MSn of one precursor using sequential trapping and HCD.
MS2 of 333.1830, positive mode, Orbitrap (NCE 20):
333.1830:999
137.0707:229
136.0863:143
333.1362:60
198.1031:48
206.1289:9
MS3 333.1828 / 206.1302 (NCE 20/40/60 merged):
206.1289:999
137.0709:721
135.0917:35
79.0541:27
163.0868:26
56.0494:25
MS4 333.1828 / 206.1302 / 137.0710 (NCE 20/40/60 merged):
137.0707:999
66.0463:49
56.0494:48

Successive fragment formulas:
C16H22FN6O+, minus C5H6FN3 gives C11H16N3O+, minus C4H7N gives C7H9N2O+
Question: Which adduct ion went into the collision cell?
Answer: [M+H]+
Question: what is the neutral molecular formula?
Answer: C16H21FN6O
Question: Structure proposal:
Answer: Cc1ccnc(N2CCN(c3nc(C(C)C)c(F)c(=O)[nH]3)CC2)n1
